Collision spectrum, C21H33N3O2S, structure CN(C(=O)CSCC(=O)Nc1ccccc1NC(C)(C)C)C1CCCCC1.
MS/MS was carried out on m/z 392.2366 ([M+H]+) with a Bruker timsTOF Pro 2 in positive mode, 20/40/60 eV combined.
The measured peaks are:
1) 83.086 | 6
2) 114.128 | 17
3) 118.033 | 24
4) 119.061 | 6
5) 121.077 | 5
6) 131.061 | 27
7) 132.069 | 27
8) 163.033 | 53
9) 177.049 | 9
10) 200.111 | 28
11) 205.044 | 43
12) 228.106 | 9
13) 318.164 | 100
14) 320.162 | 7
15) 336.174 | 24
16) 392.237 | 34
